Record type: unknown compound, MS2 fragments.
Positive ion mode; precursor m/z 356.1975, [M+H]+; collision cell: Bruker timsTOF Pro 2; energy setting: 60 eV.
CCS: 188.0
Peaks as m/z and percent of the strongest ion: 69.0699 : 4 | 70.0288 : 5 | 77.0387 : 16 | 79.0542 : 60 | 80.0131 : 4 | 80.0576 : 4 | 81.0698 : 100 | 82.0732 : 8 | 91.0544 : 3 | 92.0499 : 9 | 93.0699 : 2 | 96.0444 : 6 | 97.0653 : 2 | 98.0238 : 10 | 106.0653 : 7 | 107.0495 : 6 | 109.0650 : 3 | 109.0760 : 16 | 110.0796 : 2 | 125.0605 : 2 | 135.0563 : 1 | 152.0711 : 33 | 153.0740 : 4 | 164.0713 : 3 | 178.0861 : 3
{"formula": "C20H25N3O3", "groups": "amide, imide, pyridine", "smiles": "Cc1cccc(NC(=O)C(CC(C)C)N2C(=O)C3CC=CCC3C2=O)n1"}
